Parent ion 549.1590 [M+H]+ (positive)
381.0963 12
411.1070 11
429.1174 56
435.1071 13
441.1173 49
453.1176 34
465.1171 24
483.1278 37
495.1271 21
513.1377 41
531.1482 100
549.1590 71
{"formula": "C26H28O13", "precursor_ion": "C26H29O13+", "fragments": "531.1482 C26H27O12+; 513.1377 C26H25O11+; 495.1271 C26H23O10+; 483.1278 C25H23O10+; 465.1171 C25H21O9+; 453.1176 C24H21O9+; 441.1173 C23H21O9+; 429.1174 C22H21O9+", "np_class": "Shikimates and Phenylpropanoids / Flavonoids", "name": "Chrysin 6-C-glucoside 8-C-arabinoside", "smiles": "O=c1cc(-c2ccccc2)oc2c(C3OCC(O)C(O)C3O)c(O)c(C3OC(CO)C(O)C(O)C3O)c(O)c12", "main_family": "Lamiaceae", "instrument": "Orbitrap ID-X", "collision_energy": "NCE 15%"}
